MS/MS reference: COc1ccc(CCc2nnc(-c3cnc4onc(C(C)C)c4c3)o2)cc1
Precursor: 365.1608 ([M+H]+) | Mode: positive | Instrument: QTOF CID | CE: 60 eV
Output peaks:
121.0654 ... 100 C8H9O+
106.0420 ... 4
91.0550 ... 11 C7H7+
78.0474 ... 8 C6H6+
77.0396 ... 12 C6H5+
CCS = 273.1
